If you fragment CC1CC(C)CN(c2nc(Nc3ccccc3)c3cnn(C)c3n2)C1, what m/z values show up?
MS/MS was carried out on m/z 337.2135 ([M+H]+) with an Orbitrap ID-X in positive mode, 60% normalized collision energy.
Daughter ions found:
strong (>30%): 55.054 224.093 241.120 253.120
medium (5-30%): 69.070 123.067 148.062 199.098 239.104 293.151 335.198 337.214
